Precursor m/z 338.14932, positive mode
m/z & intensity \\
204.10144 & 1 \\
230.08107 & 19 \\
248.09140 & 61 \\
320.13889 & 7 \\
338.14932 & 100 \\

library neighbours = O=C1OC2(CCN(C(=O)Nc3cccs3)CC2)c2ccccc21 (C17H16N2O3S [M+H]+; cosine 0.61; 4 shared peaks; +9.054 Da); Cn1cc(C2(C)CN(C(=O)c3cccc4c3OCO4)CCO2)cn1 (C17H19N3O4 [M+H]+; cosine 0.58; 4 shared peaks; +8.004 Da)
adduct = [M+H]+
neutral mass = 337.1426
formula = C19H19N3O3
fragments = 320.13889 C19H18N3O2+; 230.08107 C13H12NO3+
smiles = CCn1cc(C(=O)NCc2ccccn2)c(=O)c2cc(OC)ccc21
instrument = Orbitrap ID-X
collision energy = NCE 20%
